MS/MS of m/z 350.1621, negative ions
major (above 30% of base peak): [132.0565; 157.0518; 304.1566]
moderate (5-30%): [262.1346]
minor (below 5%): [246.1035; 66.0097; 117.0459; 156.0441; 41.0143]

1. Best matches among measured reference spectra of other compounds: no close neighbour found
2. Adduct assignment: [M+HCOO]-
3. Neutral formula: C18H19N5
4. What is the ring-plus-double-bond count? 12
5. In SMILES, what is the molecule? CC(C)c1ccc(C2N=C(N)Nc3nc4ccccc4n32)cc1
6. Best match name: 4-[4-(propan-2-yl)phenyl]-4,10-dihydro[1,3,5]triazino[1,2-a]benzimidazol-2-amine
7. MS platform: Orbitrap ID-X, MSn scans merged into one pseudo-MS2
8. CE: NCE 15/20/40/60 merged
